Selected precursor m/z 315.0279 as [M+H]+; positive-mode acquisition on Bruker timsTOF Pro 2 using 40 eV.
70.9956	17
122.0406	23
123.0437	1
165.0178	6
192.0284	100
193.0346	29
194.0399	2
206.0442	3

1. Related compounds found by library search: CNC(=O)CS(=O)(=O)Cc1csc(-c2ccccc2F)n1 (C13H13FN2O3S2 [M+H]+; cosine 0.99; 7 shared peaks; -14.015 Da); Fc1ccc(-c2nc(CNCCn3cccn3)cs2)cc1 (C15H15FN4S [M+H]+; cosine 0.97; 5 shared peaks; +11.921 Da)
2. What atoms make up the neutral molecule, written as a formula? C12H11FN2O3S2
3. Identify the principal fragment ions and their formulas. 192.0284 C10H7FNS+
4. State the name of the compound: 2-{[2-(4-fluorophenyl)-1,3-thiazol-4-yl]methanesulfonyl}acetamide
5. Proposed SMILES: NC(=O)CS(=O)(=O)Cc1csc(-c2ccc(F)cc2)n1
